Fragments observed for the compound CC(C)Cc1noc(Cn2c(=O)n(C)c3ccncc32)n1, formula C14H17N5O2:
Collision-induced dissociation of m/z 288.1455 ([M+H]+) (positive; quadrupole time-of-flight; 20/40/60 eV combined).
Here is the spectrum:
**large (30-100%)** 134.072; 162.067; 232.084; 288.146
**medium (5-30%)** 121.040; 148.052; 150.067
**small (0-5%)** 79.042; 93.045; 94.053; 107.061; 108.069; 120.056; 149.059; 190.063
Ion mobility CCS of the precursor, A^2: 171.3
